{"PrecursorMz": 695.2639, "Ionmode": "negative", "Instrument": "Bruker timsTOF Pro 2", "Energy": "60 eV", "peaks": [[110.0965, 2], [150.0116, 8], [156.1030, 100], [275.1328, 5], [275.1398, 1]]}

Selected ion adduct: [2M-H]-
What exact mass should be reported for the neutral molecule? 348.1353
Assign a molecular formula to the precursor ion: C34H41Cl2N8O4-
Assign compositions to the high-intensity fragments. 156.1030 C8H14NO2-
Q: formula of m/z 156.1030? C8H14NO2-
Give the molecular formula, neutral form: C17H21ClN4O2
Total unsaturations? 9
Annotated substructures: carboxylic acid; tertiary amine; benzene ring; piperidine; aryl chloride
Structure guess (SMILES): CC1CCC(C(=O)O)C(C)N1Cc1cn(-c2ccc(Cl)cc2)nn1
